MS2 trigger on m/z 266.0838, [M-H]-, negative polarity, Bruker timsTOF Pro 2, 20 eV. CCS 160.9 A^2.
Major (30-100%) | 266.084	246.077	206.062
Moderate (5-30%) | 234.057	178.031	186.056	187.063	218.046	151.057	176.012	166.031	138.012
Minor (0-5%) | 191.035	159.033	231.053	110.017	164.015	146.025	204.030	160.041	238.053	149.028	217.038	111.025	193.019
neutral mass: 267.0907
formula: C13H14FNO4
groups: ester, amide, phenol, methoxy, benzene ring, aryl fluoride
smiles: COC(=O)CN(C(=O)c1ccc(O)cc1F)C1CC1
name: methyl 2-[N-cyclopropyl-1-(2-fluoro-4-hydroxyphenyl)formamido]acetate
